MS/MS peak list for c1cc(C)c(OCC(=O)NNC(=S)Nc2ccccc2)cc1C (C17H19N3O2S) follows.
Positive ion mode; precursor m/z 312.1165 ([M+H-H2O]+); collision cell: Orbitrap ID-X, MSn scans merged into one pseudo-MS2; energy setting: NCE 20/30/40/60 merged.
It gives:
104.0493|0.15
105.0446|0.23
131.0602|0.16
132.0680|0.23
149.0167|0.46
190.0432|1.00
191.0510|0.28
312.1162|0.29
